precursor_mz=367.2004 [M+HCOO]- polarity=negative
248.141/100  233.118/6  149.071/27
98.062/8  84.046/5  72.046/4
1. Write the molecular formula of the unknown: C16H26N4O3
2. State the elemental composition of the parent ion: C17H27N4O5-
3. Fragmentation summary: 248.141 C13H18N3O2-; 149.071 C8H9N2O-; 98.062 C5H8NO-; 84.046 C4H6NO-; 72.046 C3H6NO-
4. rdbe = 6
5. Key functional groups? amide; alcohol; piperidine; pyrazole
6. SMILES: Cn1nc(C)c(CC(=O)N2CCCC(O)(CC(=O)NC)C2)c1C
7. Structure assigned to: 2-{3-hydroxy-1-[2-(1,3,5-trimethyl-1H-pyrazol-4-yl)acetyl]piperidin-3-yl}-N-methylacetamide
8. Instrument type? Bruker timsTOF Pro 2
9. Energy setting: 40 eV
10. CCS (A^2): 185.8
